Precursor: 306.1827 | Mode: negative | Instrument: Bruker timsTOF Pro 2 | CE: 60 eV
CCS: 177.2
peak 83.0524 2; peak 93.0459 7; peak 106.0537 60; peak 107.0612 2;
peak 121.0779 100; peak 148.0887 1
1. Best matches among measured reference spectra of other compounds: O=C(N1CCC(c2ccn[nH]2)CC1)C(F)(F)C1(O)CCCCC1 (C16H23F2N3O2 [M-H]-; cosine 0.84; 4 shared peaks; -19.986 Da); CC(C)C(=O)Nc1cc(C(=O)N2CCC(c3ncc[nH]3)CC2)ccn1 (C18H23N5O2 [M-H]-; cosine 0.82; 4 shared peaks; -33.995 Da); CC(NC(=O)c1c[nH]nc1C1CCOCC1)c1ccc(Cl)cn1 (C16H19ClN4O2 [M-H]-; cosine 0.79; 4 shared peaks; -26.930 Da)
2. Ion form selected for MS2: [M-H]-
3. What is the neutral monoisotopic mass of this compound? 307.1896
4. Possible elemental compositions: C16H25N3O3 (+1.3 ppm), C14H27F2N3S (+2.0 ppm), C10H26N7O2P (+4.6 ppm); 15 CHNOPSFCl formulas within 10 ppm
5. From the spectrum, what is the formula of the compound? C16H25N3O3
6. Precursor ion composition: C16H24N3O3-
7. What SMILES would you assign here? COCC1(C(=O)N2CCC(c3ncc[nH]3)CC2)CCOCC1
8. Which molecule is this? 4-(1H-imidazol-2-yl)-1-[4-(methoxymethyl)oxane-4-carbonyl]piperidine
